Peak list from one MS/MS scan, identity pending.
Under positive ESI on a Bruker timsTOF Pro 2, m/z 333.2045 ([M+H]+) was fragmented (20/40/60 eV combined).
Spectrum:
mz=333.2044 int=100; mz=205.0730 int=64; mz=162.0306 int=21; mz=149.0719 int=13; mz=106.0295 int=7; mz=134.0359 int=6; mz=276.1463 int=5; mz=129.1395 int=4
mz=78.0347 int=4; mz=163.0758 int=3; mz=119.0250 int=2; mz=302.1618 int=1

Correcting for [M+H]+, the parent compound comes out at 333.2045 - 1.0073 = 332.1972 Da.
Formula: C16H24N6O2, +3.5 ppm, RDBE 8 (one of 25 candidates at 10 ppm).
Annotated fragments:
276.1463 C13H18N5O2+, loss of C3H7N
205.0730 C9H9N4O2+, loss of C7H16N2
162.0306 C7H4N3O2+, loss of C9H21N3
134.0359 C6H4N3O+, loss of C10H21N3O
129.1395 C7H17N2+, loss of C9H8N4O2
Pieces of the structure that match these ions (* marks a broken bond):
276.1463 *N(CCNC(=O)c1ccc2n[nH]c(=O)n2c1)CC(*)(C)C
205.0730 *CCNC(=O)c1ccc2n[nH]c(=O)n2c1
162.0306 *C(=O)c1ccc2n[nH]c(=O)n2c1
134.0359 *c1ccc2n[nH]c(=O)n2c1
The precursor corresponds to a C16H24N6O2 species with structure CN1CCN(CCNC(=O)c2ccc3n[nH]c(=O)n3c2)CC1(C)C.
